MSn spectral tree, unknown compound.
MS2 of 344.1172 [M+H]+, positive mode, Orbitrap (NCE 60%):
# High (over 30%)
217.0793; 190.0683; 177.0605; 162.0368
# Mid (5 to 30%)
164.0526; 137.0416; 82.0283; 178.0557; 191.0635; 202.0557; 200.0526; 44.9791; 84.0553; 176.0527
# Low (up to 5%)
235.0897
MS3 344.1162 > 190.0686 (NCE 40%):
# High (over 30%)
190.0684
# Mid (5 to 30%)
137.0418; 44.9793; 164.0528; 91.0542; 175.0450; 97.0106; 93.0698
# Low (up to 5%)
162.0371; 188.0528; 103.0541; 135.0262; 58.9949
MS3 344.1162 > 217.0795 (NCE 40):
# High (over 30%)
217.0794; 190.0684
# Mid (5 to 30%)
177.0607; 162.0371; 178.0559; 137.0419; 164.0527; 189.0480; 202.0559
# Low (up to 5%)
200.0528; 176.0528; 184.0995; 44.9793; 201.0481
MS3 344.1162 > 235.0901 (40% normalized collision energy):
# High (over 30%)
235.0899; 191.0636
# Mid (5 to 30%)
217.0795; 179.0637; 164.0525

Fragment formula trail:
C16H18N5O2S+ -(C5H6N4O2)-> C11H12NS+
C16H18N5O2S+ -(C4H5N3O2)-> C12H13N2S+
C16H18N5O2S+ -(C4H3N3O)-> C12H15N2OS+
{"formula": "C16H17N5O2S", "smiles": "Cc1ccc(C)c2sc(N3CC(OC(=O)c4cn(C)nn4)C3)nc12"}
